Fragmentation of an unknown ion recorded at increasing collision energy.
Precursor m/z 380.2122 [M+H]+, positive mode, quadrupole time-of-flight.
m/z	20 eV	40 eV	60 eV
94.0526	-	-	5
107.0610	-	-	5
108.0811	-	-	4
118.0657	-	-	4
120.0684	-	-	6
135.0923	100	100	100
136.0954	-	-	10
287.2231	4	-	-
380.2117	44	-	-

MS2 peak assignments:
135.0923 C8H11N2+
Best-fit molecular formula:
C18H29N5O2S
Predicted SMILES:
Cc1nn(CC(C)C)c(C)c1S(=O)(=O)N(C)Cc1cn2c(n1)CCCC2
